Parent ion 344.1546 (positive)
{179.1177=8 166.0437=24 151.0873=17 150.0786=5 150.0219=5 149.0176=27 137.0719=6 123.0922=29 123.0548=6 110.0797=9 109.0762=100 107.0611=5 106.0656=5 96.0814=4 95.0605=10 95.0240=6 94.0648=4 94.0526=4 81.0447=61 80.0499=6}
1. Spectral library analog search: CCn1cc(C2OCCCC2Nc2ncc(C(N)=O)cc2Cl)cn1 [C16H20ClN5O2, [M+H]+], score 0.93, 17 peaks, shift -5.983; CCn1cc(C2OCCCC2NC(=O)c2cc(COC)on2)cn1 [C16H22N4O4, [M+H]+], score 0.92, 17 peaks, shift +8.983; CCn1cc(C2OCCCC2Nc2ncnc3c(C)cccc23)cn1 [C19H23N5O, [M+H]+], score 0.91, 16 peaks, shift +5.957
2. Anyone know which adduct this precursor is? [M+H]+
3. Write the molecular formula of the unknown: C17H21N5OS
4. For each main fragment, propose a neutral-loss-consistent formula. 123.0922 C7H11N2+, 109.0762 C6H9N2+, 81.0447 C4H5N2+
5. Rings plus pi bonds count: 10
6. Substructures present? thiophene; pyrazole; pyrimidine
7. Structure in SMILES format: CCn1cc(C2OCCCC2Nc2ncnc3sc(C)cc23)cn1
8. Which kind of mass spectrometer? Bruker timsTOF Pro 2
9. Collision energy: 60 eV
10. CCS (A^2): 183.3
